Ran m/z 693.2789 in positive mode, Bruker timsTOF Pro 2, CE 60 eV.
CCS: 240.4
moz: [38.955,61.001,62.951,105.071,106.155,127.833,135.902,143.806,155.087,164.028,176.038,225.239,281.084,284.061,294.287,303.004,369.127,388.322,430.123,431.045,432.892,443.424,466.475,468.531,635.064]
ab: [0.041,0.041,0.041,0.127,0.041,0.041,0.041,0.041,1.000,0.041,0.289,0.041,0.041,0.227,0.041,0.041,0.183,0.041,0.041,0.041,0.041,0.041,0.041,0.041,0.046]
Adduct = [2M+H]+
Neutral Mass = 346.1351
Formula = C18H22N2O3S
Precursor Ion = C36H45N4O6S2+
Fragments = 176.038 C6H10NO3S+
Smiles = CC(NC(=O)N1CCC(S(C)(=O)=O)C1)c1ccc2ccccc2c1
Name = 3-methanesulfonyl-N-[1-(naphthalen-2-yl)ethyl]pyrrolidine-1-carboxamide
